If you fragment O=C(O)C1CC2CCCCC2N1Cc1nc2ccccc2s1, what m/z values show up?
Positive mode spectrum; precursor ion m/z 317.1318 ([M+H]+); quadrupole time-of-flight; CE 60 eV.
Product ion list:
182.1179 33
154.1231 38
148.0216 74
136.1125 83
136.0218 24
124.1123 18
119.0856 27
109.1014 100
108.0810 17
107.0859 28
104.0494 18
95.0857 51
93.0699 26
91.0545 47
88.0393 81
81.0700 52
79.0544 61
77.0387 19
74.0236 25
67.0545 73
Collision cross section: 170.4
